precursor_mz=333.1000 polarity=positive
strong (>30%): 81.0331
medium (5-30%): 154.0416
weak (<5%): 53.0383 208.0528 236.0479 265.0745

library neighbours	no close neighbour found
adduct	[M+H]+
formula	C17H17ClN2O3
rdbe	10
smiles	Cc1ccc(N2CC(C(=O)NCc3ccco3)CC2=O)cc1Cl
instrument	Orbitrap ID-X
collision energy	30% (normalized)
